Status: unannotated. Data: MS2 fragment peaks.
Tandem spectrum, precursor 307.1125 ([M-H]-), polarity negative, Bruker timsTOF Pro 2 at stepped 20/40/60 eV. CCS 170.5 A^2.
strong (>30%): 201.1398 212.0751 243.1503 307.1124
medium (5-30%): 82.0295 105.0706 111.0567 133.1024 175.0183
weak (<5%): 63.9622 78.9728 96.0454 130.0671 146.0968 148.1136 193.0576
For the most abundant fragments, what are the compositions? 212.0751 C10H14NO2S-; 175.0183 C5H7N2O3S-; 133.1024 C10H13-. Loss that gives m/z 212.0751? C5H5NO. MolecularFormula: C15H20N2O3S. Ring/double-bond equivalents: 7. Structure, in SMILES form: O=S(=O)(Cc1cc(C)on1)NC(C)c1c(C)cccc1C. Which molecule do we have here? N-[1-(2,6-dimethylphenyl)ethyl]-1-(5-methyl-1,2-oxazol-3-yl)methanesulfonamide.
